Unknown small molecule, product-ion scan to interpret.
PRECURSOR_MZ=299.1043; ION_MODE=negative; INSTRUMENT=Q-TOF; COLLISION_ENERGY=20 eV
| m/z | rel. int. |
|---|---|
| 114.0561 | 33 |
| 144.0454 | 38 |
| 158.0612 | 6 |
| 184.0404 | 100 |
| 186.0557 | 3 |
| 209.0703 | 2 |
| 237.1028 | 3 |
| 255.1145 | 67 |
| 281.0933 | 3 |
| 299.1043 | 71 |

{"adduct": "[M-H]-", "neutral_mass": "300.1110", "precursor_ion": "C16H15N2O4-", "fragments": "255.1145 C15H15N2O2-, 184.0404 C11H6NO2-, 158.0612 C10H8NO-, 144.0454 C9H6NO-, 114.0561 C5H8NO2-", "neutral_losses": "CO2 (carbon dioxide) to 255.1145", "formula": "C16H16N2O4", "rdbe": "10", "groups": "carboxylic acid, amide, benzene ring, pyridine, pyrrolidine", "smiles": "n1(CC(=O)N2CCCC2C(=O)O)ccc(=O)c2ccccc21"}
